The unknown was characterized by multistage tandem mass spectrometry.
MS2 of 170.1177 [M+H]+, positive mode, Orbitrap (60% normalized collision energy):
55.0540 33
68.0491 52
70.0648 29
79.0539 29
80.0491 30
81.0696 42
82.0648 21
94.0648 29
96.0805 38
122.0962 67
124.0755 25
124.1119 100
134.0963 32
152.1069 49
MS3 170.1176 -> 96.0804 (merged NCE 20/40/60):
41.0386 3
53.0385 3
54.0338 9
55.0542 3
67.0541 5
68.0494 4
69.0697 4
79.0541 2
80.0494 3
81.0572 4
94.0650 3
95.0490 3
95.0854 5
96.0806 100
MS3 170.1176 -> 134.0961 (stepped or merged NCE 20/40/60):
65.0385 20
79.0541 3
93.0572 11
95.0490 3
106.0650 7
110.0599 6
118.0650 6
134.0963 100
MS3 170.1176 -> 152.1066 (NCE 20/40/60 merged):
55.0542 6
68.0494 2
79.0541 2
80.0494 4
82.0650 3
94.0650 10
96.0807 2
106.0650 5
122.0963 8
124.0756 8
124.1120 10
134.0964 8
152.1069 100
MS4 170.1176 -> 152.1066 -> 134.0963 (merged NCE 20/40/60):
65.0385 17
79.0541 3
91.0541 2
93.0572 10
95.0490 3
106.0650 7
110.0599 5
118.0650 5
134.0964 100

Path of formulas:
C9H16NO2+ -(C3H6O2)-> C6H10N+
C9H16NO2+ -(H4O2)-> C9H12N+
C9H16NO2+ -(H2O)-> C9H14NO+ -(H2O)-> C9H12N+
Formula	C9H15NO2
Smiles	OC(=O)C1CC2CCCCN2C1
